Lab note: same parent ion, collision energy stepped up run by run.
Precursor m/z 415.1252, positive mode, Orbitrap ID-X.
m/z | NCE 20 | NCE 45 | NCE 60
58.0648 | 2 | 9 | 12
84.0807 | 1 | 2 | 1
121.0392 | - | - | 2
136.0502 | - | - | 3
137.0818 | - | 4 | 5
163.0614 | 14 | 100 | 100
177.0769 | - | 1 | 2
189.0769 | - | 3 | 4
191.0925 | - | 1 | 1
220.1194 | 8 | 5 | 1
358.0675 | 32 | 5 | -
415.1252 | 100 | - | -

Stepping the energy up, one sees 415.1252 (C17H19ClF3N6O+) lose its lead to 163.0614 (C7H7N4O+).
- So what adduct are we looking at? [M+H]+
- Product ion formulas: 358.0675 C14H12ClF3N5O+; 163.0614 C7H7N4O+; 58.0648 C3H8N+
- Provide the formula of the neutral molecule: C17H18ClF3N6O
- Predicted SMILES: CN1CCN(c2ncc(NC(=O)Nc3ccc(Cl)c(C(F)(F)F)c3)cn2)CC1
